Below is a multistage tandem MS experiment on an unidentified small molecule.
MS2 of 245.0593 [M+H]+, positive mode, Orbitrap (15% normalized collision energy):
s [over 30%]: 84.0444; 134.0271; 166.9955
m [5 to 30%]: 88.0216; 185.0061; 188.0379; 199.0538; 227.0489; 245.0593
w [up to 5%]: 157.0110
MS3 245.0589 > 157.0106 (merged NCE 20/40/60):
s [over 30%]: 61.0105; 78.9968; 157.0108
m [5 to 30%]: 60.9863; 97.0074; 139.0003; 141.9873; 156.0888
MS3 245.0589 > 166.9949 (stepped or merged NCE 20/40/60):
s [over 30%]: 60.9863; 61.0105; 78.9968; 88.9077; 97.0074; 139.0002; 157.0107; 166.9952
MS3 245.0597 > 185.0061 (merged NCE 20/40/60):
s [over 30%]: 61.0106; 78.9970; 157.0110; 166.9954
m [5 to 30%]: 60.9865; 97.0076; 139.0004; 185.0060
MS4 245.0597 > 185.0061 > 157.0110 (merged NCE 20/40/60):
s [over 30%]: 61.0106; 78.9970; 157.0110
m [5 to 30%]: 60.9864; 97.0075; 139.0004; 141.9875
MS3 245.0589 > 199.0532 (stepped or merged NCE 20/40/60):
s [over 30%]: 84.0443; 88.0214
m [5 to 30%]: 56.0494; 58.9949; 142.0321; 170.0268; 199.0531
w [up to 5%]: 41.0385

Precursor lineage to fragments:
C9H13N2O4S+ -(CH2O2)-> C8H11N2O2S+
FORMULA	C9H12N2O4S
SMILES	O=C1CCC(C(=O)N2CSCC2C(=O)O)N1
NAME	Pidotimod
